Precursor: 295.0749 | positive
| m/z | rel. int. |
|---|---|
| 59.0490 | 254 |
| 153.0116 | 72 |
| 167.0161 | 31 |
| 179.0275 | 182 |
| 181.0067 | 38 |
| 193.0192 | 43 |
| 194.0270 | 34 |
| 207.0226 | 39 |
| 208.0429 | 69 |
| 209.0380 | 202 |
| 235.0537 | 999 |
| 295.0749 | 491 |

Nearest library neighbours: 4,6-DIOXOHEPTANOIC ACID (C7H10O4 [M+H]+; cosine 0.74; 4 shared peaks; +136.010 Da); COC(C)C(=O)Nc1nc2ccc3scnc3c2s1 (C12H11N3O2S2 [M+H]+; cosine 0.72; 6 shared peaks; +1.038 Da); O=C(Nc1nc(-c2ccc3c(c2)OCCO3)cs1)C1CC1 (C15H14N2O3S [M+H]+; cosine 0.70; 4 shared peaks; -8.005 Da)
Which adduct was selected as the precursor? [M+H]+
Formula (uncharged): C13H14N2O4S
Peak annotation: 235.0537 C11H11N2O2S+, 209.0380 C9H9N2O2S+, 59.0490 C3H7O+
Compute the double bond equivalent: 8
Inferred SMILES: COC(C)C(=O)Nc1nc2cc3c(cc2s1)OCCO3
Instrument: Orbitrap ID-X
Energy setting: NCE 20/30/60 merged
